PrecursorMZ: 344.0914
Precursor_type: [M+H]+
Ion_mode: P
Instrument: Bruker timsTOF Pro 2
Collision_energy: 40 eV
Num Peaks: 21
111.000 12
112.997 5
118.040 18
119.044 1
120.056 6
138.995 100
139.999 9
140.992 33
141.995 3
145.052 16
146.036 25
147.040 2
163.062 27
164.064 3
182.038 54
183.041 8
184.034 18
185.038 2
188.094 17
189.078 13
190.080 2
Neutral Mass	343.0836
Precursor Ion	C16H15ClN5O2+
Fragments	188.094 C9H10N5+; 182.038 C9H9ClNO+; 146.036 C7H4N3O+; 145.052 C7H5N4+; 138.995 C7H4ClO+; 120.056 C6H6N3+; 118.040 C6H4N3+; 111.000 C6H4Cl+
Formula	C16H14ClN5O2
Rdbe	12
Groups	amide, benzene ring, imidazole, aryl chloride
Smiles	O=C(NCCNC(=O)c1nccn2ccnc12)c1ccc(Cl)cc1
